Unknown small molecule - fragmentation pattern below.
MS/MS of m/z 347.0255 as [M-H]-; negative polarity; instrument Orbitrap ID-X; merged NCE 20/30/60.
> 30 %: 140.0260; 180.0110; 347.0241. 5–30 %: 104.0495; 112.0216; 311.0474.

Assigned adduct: [M-H]-. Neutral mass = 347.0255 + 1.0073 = 348.0328 Da.
Of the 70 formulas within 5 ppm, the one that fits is C16H13ClN2O3S (-2.2 ppm, RDBE 11).
Annotated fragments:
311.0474 C16H11N2O3S-, loss of hydrogen chloride (ClH)
180.0110 C8H6NO2S-, loss of C8H6ClNO
104.0495 C7H6N-, loss of C9H6ClNO3S
Which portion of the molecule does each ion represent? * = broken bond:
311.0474 *c1cc(C)ccc1NC(=O)c1c(O)c2sccc2n(C)c1=O
180.0110 *c1c(O)c2sccc2n(C)c1=O
104.0495 *Nc1ccc(C)cc1*
This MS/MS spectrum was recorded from Cc1ccc(NC(=O)c2c(O)c3sccc3n(C)c2=O)c(Cl)c1, which has the formula C16H13ClN2O3S.
